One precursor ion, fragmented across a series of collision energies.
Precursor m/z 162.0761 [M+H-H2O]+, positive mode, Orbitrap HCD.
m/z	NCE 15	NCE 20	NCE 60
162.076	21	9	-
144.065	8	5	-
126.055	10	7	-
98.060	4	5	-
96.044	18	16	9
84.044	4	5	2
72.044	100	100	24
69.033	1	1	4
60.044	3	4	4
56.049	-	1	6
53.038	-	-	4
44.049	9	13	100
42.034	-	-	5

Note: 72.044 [C3H6NO+] is the top peak at low CE, replaced by 44.049 [C2H6N+] once the energy is high.
{"fragments": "126.055 C6H8NO2+, 96.044 C5H6NO+, 72.044 C3H6NO+, 44.049 C2H6N+", "formula": "C6H13NO5", "smiles": "NC1C(O)OC(CO)C(O)C1O", "name": "D-Galactosamine", "reported_from": "Escherichia coli"}
